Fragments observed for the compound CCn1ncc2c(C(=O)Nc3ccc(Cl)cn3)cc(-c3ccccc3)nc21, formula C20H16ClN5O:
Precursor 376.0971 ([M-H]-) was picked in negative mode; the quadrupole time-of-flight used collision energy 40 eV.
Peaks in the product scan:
#Peak m/z;int;assignment
222.104;100;C14H12N3-
195.093;17;
193.063;14;
152.985;5;C6H2ClN2O-
194.070;3;C12H8N3-
Ion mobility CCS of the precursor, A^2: 196.6
